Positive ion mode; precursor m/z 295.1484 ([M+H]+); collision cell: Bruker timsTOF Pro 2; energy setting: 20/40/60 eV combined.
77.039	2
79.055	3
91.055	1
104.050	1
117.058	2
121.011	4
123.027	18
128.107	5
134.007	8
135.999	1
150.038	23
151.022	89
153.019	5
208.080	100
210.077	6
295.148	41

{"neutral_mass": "294.1402", "formula": "C15H22N2O2S", "smiles": "O1CCN(C(C)CNC(=O)c2ccccc2SC)CC1"}
